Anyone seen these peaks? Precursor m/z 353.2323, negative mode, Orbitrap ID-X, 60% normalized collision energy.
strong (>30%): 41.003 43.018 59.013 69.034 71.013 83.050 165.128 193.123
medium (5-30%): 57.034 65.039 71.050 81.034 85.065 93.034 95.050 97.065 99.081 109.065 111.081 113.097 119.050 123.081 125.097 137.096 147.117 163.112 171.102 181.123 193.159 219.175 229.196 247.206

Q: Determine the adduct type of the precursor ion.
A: [M-H]-
Q: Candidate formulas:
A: C18H36F2O2S (-2.3 ppm), C20H34O5 (-3.0 ppm), C18H33F3O3 (+3.9 ppm), C16H30N6O3 (+4.6 ppm); 12 CHNOPSFCl formulas within 5 ppm
Q: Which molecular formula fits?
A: C20H34O5
Q: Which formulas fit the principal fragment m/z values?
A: 165.128 C11H17O-; 83.050 C5H7O-; 59.013 C2H3O2-; 43.018 C2H3O-; 41.003 C2HO-
Q: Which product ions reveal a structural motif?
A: 59.013 = acetate or sugar cross-ring ion
Q: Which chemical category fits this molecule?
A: Fatty Acyls / Eicosanoids
Q: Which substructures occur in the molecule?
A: carboxylic acid, alcohol
Q: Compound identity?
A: (Z)-7-[(1R,3R,5S)-3,5-dihydroxy-2-[(E,3S)-3-hydroxyoct-1-enyl]cyclopentyl]hept-5-enoic acid
Q: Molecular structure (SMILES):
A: CCCCCC(O)C=CC1C(O)CC(O)C1CC=CCCCC(=O)O
Q: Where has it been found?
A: Larix sibirica, Homo sapiens and 3 more
